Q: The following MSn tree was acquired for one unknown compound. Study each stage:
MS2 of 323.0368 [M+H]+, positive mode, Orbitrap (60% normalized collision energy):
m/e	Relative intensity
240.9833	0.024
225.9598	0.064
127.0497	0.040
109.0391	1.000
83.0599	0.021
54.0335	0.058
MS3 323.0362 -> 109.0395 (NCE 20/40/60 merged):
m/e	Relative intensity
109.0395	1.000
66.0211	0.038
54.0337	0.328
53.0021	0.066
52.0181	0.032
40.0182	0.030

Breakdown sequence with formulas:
C13H12ClN4O2S+ -(C8H7ClN2OS)-> C5H5N2O+
Formula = C13H11ClN4O2S
Smiles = COc1ccc(Cl)c2sc(NC(=O)c3ccnn3C)nc12
